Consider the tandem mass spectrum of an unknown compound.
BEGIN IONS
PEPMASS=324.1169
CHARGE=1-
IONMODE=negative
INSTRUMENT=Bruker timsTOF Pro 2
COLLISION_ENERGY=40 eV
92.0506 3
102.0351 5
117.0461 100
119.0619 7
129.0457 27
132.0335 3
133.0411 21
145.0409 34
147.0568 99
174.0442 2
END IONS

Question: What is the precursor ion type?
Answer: [M-H]-
Question: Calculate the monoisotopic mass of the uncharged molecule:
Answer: 325.1238
Question: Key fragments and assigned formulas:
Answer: 147.0568 C8H7N2O-; 145.0409 C8H5N2O-; 133.0411 C7H5N2O-; 129.0457 C8H5N2-; 119.0619 C7H7N2-; 117.0461 C7H5N2-; 102.0351 C7H4N-; 92.0506 C6H6N-
Question: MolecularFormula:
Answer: C15H17F2N3O3
Question: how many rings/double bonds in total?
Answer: 8
Question: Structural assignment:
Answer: C(O)C1CC(F)(F)CN1CC(=O)N1CC(=O)Nc2ccccc21
